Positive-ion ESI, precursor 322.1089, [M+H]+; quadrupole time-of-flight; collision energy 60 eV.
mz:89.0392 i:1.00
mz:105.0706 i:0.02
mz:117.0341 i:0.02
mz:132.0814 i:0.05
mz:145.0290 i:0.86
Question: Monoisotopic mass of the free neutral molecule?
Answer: 321.1001
Question: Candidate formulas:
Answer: C12H15N7O2S (+2.6 ppm), C17H12FN5O (-3.0 ppm), C9H19ClF3N5S (+4.5 ppm), C19H15NO4 (+4.7 ppm), C9H13F2N7O4 (+6.0 ppm); 57 CHNOPSFCl formulas within 10 ppm
Question: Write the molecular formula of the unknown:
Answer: C19H15NO4
Question: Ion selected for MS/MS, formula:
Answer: C19H16NO4+
Question: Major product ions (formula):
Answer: 145.0290 C9H5O2+, 132.0814 C9H10N+, 89.0392 C7H5+
Question: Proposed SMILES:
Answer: O=C(c1cc2ccccc2o1)N1CCc2ccccc2C1C(=O)O
